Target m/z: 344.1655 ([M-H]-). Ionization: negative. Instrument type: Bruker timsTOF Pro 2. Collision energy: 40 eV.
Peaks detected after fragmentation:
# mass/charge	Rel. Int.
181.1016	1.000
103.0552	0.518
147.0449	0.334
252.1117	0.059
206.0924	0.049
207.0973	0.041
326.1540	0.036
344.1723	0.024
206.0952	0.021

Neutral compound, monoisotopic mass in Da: 345.1729
Which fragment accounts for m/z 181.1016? C14H13-
Neutral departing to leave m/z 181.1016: C9H9NO2
Based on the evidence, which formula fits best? C23H23NO2
Moieties: carboxylic acid, secondary amine, benzene ring
Which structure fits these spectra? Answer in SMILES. Cc1ccc(-c2cccc(CNC(Cc3ccccc3)C(=O)O)c2)cc1
